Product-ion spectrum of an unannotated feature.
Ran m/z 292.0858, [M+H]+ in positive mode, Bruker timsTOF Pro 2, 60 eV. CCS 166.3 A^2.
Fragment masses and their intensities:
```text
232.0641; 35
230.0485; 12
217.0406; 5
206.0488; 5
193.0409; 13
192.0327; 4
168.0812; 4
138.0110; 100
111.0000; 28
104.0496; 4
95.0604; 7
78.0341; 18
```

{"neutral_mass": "291.0775", "precursor_ion": "C14H15ClN3O2+", "fragments": "232.0641 C12H11ClN3+; 230.0485 C12H9ClN3+; 206.0488 C10H9ClN3+; 192.0327 C9H7ClN3+; 111.0000 C6H4Cl+", "formula": "C14H14ClN3O2", "rdbe": "9", "groups": "ester, methoxy, benzene ring, aryl chloride", "smiles": "COC(=O)C1CCn2c(nnc2-c2cccc(Cl)c2)C1", "name": "methyl 3-(3-chlorophenyl)-5H,6H,7H,8H-[1,2,4]triazolo[4,3-a]pyridine-7-carboxylate"}
